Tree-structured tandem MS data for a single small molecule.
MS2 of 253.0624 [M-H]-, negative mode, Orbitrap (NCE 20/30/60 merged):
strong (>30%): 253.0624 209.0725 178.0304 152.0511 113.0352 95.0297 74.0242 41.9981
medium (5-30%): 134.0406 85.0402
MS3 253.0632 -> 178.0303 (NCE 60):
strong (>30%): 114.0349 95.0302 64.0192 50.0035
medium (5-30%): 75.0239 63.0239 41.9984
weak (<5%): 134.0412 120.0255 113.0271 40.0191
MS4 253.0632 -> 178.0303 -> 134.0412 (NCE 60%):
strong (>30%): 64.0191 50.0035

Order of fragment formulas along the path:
C11H10FN2O4- -(C2H5NO2)-> C9H5FNO2- -(CO2)-> C8H5FN-
Question: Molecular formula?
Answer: C11H11FN2O4
Question: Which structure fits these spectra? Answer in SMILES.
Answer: O=C(O)CNC(=O)CNC(=O)c1ccc(F)cc1
